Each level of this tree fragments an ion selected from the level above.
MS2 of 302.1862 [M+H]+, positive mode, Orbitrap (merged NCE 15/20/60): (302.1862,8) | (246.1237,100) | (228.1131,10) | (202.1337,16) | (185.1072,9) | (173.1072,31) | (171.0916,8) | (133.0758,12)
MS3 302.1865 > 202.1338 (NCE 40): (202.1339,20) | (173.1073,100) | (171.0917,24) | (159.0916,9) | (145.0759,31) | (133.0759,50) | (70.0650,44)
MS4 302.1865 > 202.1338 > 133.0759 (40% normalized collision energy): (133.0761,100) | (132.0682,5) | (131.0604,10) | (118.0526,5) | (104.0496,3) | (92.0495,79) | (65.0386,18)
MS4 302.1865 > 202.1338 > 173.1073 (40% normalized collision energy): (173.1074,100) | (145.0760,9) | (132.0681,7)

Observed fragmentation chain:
C17H24N3O2+ -(C5H8O2)-> C12H16N3+ -(C4H7N)-> C8H9N2+
C17H24N3O2+ -(C5H8O2)-> C12H16N3+ -(CH3N)-> C11H13N2+
Question: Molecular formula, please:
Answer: C17H23N3O2
Question: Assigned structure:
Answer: C(C)(C)(C)OC(=O)N1CCC(c2nc3ccccc3n2C)C1
Question: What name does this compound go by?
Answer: tert-butyl 3-(1-methyl-1H-1,3-benzodiazol-2-yl)pyrrolidine-1-carboxylate
